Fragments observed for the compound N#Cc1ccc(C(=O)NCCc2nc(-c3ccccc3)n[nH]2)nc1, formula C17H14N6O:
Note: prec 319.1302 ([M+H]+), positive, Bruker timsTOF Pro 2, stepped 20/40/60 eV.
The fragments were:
Product m/z, Rel. Int.
77.039, 0.054
92.050, 0.038
103.030, 0.091
104.050, 0.141
119.061, 0.070
172.088, 1.000
301.120, 0.057
319.131, 0.589
